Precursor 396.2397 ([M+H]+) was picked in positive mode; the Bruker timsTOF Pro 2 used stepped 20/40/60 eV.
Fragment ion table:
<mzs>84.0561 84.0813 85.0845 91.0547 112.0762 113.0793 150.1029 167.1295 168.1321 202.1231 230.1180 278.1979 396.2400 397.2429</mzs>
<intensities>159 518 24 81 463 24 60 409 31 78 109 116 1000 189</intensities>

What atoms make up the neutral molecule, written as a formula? C22H29N5O2. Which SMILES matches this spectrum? Cc1nc(C2CCCCN2C(=O)C2CCCN(C(=O)Cc3ccccc3)C2)n[nH]1.
